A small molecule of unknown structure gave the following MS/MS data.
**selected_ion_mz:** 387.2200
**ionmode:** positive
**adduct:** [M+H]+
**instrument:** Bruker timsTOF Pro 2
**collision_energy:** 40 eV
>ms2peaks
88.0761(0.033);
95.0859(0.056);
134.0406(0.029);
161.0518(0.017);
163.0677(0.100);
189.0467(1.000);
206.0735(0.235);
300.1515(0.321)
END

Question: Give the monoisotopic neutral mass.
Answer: 386.2118
Question: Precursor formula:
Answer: C21H28FN4O2+
Question: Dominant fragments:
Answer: 300.1515 C17H19FN3O+, 206.0735 C10H9FN3O+, 189.0467 C10H6FN2O+, 163.0677 C9H8FN2+, 95.0859 C7H11+, 88.0761 C4H10NO+
Question: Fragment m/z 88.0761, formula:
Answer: C4H10NO+
Question: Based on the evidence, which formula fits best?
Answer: C21H27FN4O2
Question: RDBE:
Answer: 10
Question: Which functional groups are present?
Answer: amide; tertiary amine; benzene ring; morpholine; imidazole; aryl fluoride
Question: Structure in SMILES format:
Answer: O=C(NCC1(N2CCOCC2)CCCCC1)c1cncn1-c1ccc(F)cc1
